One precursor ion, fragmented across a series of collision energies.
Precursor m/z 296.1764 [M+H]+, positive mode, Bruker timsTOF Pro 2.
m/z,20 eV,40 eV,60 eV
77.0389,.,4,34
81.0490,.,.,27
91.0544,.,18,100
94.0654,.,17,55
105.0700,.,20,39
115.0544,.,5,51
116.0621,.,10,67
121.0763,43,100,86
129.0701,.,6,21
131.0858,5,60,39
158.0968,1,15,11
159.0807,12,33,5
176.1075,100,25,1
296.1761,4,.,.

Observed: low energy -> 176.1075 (C11H14NO+) base peak; high energy -> 91.0544 (C7H7+) base peak.
Fragments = 176.1075 C11H14NO+, 159.0807 C11H11O+, 158.0968 C11H12N+, 131.0858 C10H11+, 129.0701 C10H9+, 121.0763 C7H9N2+, 116.0621 C9H8+, 115.0544 C9H7+
Formula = C18H21N3O
Smiles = Cc1ccc(C2CC2)c(C(=O)NC2CCCc3cn[nH]c32)c1
Name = 2-cyclopropyl-5-methyl-N-(4,5,6,7-tetrahydro-1H-indazol-7-yl)benzamide
